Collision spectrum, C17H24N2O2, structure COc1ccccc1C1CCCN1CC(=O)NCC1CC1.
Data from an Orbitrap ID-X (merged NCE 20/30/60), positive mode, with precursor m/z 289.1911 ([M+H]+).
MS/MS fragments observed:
up to 5%:
128.0618 [C10H8+]
5 to 30%:
55.0540 [C4H7+] 93.0696 [C7H9+] 105.0696 [C8H9+] 107.0489 [C7H7O+] 109.0645 [C7H9O+] 119.0490 [C8H7O+] 129.0696 [C10H9+] 131.0490 [C9H7O+] 146.0725 [C10H10O+] 181.1336 [C10H17N2O+]
over 30%:
91.0539 [C7H7+] 121.0646 [C8H9O+] 161.0960 [C11H13O+] 190.1226 [C12H16NO+] 289.1913 [C17H25N2O2+]
